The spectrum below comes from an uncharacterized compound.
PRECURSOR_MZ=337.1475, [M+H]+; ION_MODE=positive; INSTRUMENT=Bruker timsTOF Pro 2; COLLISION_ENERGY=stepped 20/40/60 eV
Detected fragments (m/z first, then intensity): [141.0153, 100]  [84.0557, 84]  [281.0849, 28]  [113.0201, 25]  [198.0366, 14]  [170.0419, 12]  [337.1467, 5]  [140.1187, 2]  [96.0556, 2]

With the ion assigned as [M+H]+, the free molecule has mass 337.1475 - 1.0073 = 336.1402.
Candidate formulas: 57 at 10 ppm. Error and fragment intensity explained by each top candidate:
C11H24N6O2S2 0.0 ppm, 100%
C9H18F2N10S -0.7 ppm, 100%
C16H18F2N4O2 +1.3 ppm, 100%
C11H16N10O3 -1.4 ppm, 100%
C11H19ClF2N8 +3.9 ppm, 100%
Coverage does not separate C16H18F2N4O2 from C11H16N10O3; the formula is C16H18F2N4O2 (+1.3 ppm, RDBE 9).
Peak-by-peak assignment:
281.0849 C12H11F2N4O2+, loss of butene (C4H8)
198.0366 C9H6F2NO2+, loss of C7H13N3
141.0153 C7H3F2O+, loss of C9H16N4O
113.0201 C6H3F2+, loss of C10H16N4O2
84.0557 C3H6N3+, loss of C13H13F2NO2
Taken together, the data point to N-(1-tert-butyl-1H-pyrazol-4-yl)-2-[(3,5-difluorophenyl)formamido]acetamide (C16H18F2N4O2; CC(C)(C)n1cc(NC(=O)CNC(=O)c2cc(F)cc(F)c2)cn1).
